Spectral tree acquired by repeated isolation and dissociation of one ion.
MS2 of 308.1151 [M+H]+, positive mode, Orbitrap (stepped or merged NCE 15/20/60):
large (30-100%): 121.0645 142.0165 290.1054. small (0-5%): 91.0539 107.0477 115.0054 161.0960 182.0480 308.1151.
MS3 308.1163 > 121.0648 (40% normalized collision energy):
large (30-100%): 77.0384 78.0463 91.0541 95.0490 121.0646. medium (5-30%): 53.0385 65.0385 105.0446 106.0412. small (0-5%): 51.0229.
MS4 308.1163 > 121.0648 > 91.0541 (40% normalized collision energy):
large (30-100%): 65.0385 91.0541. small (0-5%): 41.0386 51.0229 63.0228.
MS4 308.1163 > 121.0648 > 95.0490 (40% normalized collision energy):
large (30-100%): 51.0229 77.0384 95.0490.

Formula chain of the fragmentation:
C15H19ClN3O2+ -(C7H10ClN3O)-> C8H9O+ -(CH2O)-> C7H7+
C15H19ClN3O2+ -(C7H10ClN3O)-> C8H9O+ -(C2H2)-> C6H7O+
Q: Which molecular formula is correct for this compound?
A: C15H18ClN3O2
Q: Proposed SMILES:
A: O(C)c1ccc(CC(C)(O)CNc2ncc(Cl)cn2)cc1
